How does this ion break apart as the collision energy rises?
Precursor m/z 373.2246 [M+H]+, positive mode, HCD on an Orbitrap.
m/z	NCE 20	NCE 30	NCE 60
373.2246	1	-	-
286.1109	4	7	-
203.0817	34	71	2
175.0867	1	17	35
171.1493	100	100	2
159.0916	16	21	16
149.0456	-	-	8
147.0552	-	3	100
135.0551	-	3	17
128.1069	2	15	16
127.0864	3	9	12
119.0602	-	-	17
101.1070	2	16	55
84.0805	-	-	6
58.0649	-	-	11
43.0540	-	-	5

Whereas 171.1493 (C9H19N2O+) is the most intense fragment under gentle conditions, 147.0552 (C8H7N2O+) prevails under harsh ones.
Fragmentation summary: 203.0817 C11H11N2O2+; 175.0867 C10H11N2O+; 171.1493 C9H19N2O+; 159.0916 C10H11N2+; 147.0552 C8H7N2O+; 135.0551 C7H7N2O+; 128.1069 C7H14NO+; 127.0864 C6H11N2O+. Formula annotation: C20H28N4O3. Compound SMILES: C(=O)(C(C)C)N1CCCN(C(=O)Nc2ccccc2N2CCCC2=O)CC1.
